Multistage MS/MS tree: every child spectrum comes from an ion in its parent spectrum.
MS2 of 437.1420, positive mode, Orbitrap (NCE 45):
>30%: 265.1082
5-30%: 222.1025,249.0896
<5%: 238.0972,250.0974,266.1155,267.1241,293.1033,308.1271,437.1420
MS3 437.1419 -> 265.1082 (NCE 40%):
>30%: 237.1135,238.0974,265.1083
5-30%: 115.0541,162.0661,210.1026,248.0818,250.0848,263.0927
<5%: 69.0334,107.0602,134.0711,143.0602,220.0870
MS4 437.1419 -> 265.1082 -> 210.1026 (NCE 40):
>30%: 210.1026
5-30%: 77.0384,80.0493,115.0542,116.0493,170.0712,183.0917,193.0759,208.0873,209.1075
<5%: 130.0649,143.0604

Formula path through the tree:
C23H19F2N4O3+ -(C8H6F2O2)-> C15H13N4O+ -(C2HNO)-> C13H12N3+
- What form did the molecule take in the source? [M+H]+
- Elemental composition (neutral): C23H18F2N4O3
- Annotated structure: O=C(COc1ccc(F)c(F)c1)N1CCc2c(nc3cc(-c4ccccc4)[nH]n3c2=O)C1
